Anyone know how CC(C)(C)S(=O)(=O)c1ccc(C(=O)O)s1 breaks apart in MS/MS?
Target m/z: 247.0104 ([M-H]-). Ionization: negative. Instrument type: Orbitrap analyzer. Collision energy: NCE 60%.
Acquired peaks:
- TALL [> 30 %]: 56.980 [C2HS-]
- MEDIUM [5–30 %]: 63.962 [O2S-]; 80.980 [C4HS-]; 81.988 [C4H2S-]; 97.983 [C4H2OS-]
- SHORT [≤ 5 %]: 82.996 [C4H3S-]; 121.032 [C4H9O2S-]; 145.949
